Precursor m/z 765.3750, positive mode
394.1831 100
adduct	[2M+Na]+
formula	C17H24F3N5O
instrument	Bruker timsTOF Pro 2
collision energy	stepped 20/40/60 eV
ccs	256.8
